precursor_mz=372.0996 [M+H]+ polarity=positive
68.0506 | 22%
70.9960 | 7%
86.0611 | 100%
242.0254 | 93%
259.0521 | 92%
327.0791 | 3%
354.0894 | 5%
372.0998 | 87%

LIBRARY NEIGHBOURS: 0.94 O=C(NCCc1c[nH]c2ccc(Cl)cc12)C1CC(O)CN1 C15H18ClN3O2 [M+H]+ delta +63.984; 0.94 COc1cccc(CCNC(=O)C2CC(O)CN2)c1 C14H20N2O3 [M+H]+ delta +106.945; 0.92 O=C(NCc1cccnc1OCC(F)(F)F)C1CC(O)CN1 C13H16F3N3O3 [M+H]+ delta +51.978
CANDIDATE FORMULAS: C19H18NO5P (+0.2 ppm), C16H16F3N3O2S (+2.1 ppm), C15H18FN3O5S (-7.5 ppm); 131 CHNOPSFCl formulas within 10 ppm
FORMULA: C16H16F3N3O2S
PRECURSOR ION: C16H17F3N3O2S+
SMILES: C1(C(=O)NCc2csc(-c3ccc(C(F)(F)F)cc3)n2)CC(O)CN1
NAME: 4-hydroxy-N-({2-[4-(trifluoromethyl)phenyl]-1,3-thiazol-4-yl}methyl)pyrrolidine-2-carboxamide
INSTRUMENT: Bruker timsTOF Pro 2
COLLISION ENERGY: 20/40/60 eV combined
CCS: 182.8
